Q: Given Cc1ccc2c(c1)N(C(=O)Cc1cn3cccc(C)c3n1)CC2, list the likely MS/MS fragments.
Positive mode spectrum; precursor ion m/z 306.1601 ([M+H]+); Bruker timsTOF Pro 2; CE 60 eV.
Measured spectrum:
91.0550 3 C7H7+
92.0501 29
117.0579 3 C8H7N+
118.0632 5
119.0611 84 C7H7N2+
134.0968 4 C9H12N+
145.0767 100 C9H9N2+
